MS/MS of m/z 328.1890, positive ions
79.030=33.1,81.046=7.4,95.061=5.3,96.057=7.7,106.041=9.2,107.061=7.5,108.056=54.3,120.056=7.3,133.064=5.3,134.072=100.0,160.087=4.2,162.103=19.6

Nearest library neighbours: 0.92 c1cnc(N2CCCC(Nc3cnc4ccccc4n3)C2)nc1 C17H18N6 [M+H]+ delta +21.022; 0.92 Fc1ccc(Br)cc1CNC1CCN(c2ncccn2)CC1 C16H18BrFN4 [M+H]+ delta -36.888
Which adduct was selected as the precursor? [M+H]+
Q: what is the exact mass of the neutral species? 327.1808
Which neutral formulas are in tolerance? C13H30FN3OS2 (+0.9 ppm), C16H21N7O (+3.0 ppm), C13H25N7OS (-7.4 ppm), C10H26ClN7O3 (+9.7 ppm); 30 CHNOPSFCl formulas within 10 ppm
Chemical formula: C16H21N7O
Identify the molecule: 6-methyl-2-(methylamino)-N-[1-(pyrimidin-2-yl)piperidin-3-yl]pyrimidine-4-carboxamide
Compound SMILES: CNc1nc(C)cc(C(=O)NC2CCCN(c3ncccn3)C2)n1
Which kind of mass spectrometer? Bruker timsTOF Pro 2
Energy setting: 60 eV
CCS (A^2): 178.7
